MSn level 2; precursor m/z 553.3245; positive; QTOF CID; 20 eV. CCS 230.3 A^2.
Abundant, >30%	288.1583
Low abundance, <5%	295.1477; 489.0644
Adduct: [2M+Na]+
Formula: C15H23NO3
Rdbe: 5
